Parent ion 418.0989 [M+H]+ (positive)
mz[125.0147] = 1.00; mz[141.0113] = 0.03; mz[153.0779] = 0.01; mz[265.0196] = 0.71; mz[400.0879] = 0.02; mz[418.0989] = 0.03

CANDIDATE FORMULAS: C20H20ClN3O3S (+0.6 ppm), C27H16NO2P (-0.6 ppm), C10H24Cl2F2N5O4P (+1.2 ppm), C23H13F2N3O3 (-2.1 ppm), C9H23Cl2F2N7O3S (-2.9 ppm); 115 CHNOPSFCl formulas within 5 ppm
FORMULA: C20H20ClN3O3S
DIAGNOSTIC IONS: 125.0147 = chlorobenzyl
SMILES: COc1ccc(NC(=O)CSc2nccn2Cc2ccc(Cl)cc2)c(OC)c1
INSTRUMENT: Orbitrap ID-X
COLLISION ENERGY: NCE 30%
